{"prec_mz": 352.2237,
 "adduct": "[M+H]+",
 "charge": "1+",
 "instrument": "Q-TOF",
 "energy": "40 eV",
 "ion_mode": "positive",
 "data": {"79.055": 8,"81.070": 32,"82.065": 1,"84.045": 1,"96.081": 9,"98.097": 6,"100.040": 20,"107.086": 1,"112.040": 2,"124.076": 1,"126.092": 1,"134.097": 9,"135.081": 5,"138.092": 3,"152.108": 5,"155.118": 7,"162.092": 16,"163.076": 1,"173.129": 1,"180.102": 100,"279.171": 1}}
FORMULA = C18H29N3O4
GROUPS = amide; alcohol; piperidine
SMILES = C(=O)(CC1(O)CCCN(C(=O)CCc2ncc(C(C)(C)C)o2)C1)NC
NAME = 2-{1-[3-(5-tert-butyl-1,3-oxazol-2-yl)propanoyl]-3-hydroxypiperidin-3-yl}-N-methylacetamide
